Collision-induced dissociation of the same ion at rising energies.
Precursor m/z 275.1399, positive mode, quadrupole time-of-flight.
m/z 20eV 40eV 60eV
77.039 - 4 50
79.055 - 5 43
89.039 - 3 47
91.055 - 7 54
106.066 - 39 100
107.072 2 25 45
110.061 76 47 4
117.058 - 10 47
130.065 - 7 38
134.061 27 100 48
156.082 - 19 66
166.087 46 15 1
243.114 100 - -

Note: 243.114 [C14H15N2O2+] is the top peak at low CE, replaced by 106.066 [C7H8N+] once the energy is high.
- By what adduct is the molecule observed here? [M+H]+
- Peak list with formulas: 243.114 C14H15N2O2+, 166.087 C9H12NO2+, 134.061 C8H8NO+, 130.065 C9H8N+, 117.058 C8H7N+, 110.061 C6H8NO+, 106.066 C7H8N+, 91.055 C7H7+
- Elemental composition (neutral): C15H18N2O3
- Molecular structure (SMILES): C(=O)(OC)c1ccc(NCc2c(C)noc2C)c(C)c1
